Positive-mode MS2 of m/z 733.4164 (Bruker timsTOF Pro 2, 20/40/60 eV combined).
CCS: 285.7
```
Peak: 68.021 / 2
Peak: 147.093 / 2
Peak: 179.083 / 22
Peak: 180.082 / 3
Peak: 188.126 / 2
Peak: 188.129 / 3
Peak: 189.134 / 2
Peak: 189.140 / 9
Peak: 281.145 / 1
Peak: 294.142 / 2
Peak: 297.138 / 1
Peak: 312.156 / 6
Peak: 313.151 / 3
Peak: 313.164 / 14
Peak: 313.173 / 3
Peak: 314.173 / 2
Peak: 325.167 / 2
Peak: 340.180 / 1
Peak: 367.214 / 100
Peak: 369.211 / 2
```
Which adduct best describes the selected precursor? [2M+H]+. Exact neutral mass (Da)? 366.2056. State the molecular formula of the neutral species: C21H26N4O2. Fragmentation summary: 367.214 C21H27N4O2+; 313.164 C17H21N4O2+; 189.140 C12H17N2+; 179.083 C9H11N2O2+. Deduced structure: c12ccccc1N(C(=O)c1n[nH]c3c1CC(C)OC3C)CCN2CC1CC1.
